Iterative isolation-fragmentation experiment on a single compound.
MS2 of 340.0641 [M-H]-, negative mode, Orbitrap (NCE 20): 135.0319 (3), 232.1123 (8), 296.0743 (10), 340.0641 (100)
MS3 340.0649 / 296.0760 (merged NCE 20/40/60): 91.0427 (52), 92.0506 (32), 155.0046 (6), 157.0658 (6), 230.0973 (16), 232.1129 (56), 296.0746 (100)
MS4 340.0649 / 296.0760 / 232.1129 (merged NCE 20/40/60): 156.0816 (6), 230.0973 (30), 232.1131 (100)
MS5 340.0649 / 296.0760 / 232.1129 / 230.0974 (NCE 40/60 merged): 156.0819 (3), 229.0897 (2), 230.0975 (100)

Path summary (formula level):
C18H14NO4S-, minus CO2 gives C17H14NO2S-
Question: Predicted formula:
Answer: C18H15NO4S
Question: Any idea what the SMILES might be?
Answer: c1ccc2c(S(=O)(=O)Nc3ccccc3C(=O)O)ccc(C)c2c1
